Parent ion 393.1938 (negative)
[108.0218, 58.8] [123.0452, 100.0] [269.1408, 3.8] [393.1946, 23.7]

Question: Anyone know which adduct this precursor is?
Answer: [M-H]-
Question: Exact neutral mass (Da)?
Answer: 394.2005
Question: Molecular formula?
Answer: C22H26N4O3
Question: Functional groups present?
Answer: amide, methoxy, benzene ring, pyridine, pyrazole
Question: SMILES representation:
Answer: COc1ccc(OCCNC(=O)c2cc(C3CC3)nc3c2cnn3C(C)C)cc1
Question: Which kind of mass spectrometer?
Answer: Bruker timsTOF Pro 2
Question: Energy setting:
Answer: 20 eV
Question: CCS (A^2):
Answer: 210.9
